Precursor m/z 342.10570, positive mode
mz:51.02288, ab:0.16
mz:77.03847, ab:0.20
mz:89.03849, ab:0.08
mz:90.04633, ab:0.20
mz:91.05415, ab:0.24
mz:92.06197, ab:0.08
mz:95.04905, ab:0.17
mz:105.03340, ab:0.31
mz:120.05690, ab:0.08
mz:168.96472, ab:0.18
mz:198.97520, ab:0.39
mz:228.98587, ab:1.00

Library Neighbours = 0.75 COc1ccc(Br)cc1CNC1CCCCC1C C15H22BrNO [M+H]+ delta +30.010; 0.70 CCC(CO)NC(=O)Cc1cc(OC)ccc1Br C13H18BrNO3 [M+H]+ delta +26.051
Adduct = [M+H]+
Neutral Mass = 341.0990
Formula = C16H24BrNO2
Fragments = 228.98587 C9H10BrO2+, 198.97520 C8H8BrO+, 105.03340 C7H5O+
Groups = methoxy, secondary amine, benzene ring, aryl bromide
Name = N-(5-bromo-2,4-dimethoxybenzyl)cycloheptanamine
Smiles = C1CCCCC(NCc2cc(Br)c(OC)cc2OC)C1
Instrument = Orbitrap ID-X, MSn scans merged into one pseudo-MS2
Collision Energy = merged NCE 15/20/40/60
